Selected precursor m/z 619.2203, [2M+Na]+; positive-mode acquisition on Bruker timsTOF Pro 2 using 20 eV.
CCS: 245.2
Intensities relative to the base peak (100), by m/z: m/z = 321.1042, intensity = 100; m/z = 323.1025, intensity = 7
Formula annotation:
C14H19FN2O2S
What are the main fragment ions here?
321.1042 C14H19FN2NaO2S+
